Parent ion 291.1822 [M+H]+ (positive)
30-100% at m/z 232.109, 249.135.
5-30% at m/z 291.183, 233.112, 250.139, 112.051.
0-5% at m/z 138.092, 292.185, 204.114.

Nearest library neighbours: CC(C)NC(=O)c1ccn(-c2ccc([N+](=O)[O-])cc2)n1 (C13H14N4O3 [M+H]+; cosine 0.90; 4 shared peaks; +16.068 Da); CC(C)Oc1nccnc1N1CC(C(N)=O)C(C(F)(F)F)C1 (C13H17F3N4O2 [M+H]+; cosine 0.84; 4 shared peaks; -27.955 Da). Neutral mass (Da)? 290.1743. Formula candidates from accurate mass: C8H22N10S (-0.1 ppm), C15H22N4O2 (+2.2 ppm), C13H27N2O3P (-3.5 ppm); 11 CHNOPSFCl formulas within 10 ppm. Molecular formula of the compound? C15H22N4O2. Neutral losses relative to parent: C3H6 (propene) to 249.135. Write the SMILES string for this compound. CC(C)Oc1ccnc(NC2CCC(=O)NC2C2CC2)n1. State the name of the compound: (5R,6S)-6-cyclopropyl-5-{[4-(propan-2-yloxy)pyrimidin-2-yl]amino}piperidin-2-one. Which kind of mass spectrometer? Bruker timsTOF Pro 2. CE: 20 eV. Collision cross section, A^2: 176.1.
